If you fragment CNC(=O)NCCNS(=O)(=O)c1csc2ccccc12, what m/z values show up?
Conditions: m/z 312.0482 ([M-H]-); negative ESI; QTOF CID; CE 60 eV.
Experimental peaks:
{m/z 63.9634, intensità 5.9 [O2S-] / m/z 64.9715, intensità 4.8 [HO2S-] / m/z 77.9663, intensità 8.7 [NO2S-] / m/z 133.0119, intensità 100.0 [C8H5S-] / m/z 135.0275, intensità 38.0 [C8H7S-] / m/z 147.0149, intensità 4.2 / m/z 211.9836, intensità 2.4 [C8H6NO2S2-]}
Ion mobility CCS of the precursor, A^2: 168.1
